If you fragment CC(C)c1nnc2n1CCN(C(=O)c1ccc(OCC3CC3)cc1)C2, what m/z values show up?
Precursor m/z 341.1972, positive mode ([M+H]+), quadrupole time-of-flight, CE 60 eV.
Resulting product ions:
- Abundant: 93.0340 [C6H5O+], 121.0291 [C7H5O2+]
- Less abundant: 65.0393 [C5H5+], 165.1142 [C8H13N4+]
- Low abundance: 124.0879 [C6H10N3+], 138.1005, 167.1297 [C8H15N4+]
